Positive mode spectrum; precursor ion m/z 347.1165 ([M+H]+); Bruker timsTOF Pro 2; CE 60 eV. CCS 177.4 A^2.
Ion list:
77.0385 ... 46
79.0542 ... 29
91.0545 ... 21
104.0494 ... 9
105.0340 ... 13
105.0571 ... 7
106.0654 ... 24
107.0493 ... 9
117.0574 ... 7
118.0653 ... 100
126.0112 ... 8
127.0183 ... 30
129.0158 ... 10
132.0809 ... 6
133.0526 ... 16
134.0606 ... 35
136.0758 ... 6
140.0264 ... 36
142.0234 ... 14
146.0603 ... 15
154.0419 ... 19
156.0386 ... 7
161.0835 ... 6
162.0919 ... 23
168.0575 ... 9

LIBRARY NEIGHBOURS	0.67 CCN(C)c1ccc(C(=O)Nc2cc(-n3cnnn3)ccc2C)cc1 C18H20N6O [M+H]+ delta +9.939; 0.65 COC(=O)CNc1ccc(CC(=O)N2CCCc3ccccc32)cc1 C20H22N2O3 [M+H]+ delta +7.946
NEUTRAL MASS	346.1084
FORMULA	C18H19ClN2O3
SMILES	CCN(C(=O)COc1cccc(C(=O)NC)c1)c1ccccc1Cl
